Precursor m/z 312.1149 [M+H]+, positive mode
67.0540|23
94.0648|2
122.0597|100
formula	C17H14FN3O2
fragments	122.0597 C7H8NO+
rdbe	12
smiles	O=c1ccc(-c2ccccc2F)nn1Cc1ncc(C2CC2)o1
instrument	Orbitrap ID-X
collision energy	NCE 30%
